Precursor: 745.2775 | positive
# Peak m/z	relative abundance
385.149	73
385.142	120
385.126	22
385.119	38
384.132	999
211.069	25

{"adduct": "[2M+Na]+", "formula": "C21H19N3O3", "rdbe": "14", "instrument": "Bruker timsTOF Pro 2", "collision_energy": "60 eV", "ccs": "266.1"}
